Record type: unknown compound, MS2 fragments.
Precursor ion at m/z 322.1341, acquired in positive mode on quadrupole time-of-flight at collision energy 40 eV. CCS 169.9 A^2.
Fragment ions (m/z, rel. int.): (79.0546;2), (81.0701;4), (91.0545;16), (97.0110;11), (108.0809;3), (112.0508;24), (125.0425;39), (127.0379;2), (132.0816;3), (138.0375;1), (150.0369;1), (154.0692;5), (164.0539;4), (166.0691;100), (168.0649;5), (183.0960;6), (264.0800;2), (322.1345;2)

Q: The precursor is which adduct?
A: [M+H]+
Q: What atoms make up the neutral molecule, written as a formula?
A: C14H19N5O2S
Q: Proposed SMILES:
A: Cc1nc2c(s1)CCCC2CNC(=O)Cn1ncn(C)c1=O
